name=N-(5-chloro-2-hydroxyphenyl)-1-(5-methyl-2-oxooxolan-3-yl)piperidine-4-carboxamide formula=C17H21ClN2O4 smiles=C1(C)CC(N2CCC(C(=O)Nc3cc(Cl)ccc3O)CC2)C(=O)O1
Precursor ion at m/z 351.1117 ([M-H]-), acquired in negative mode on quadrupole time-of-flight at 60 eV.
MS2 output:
#m/z (Th)	INTENSITY
142.0065	1.00
106.0298	0.23
140.9994	0.06
154.0073	0.03
151.9904	0.03
235.0615	0.02
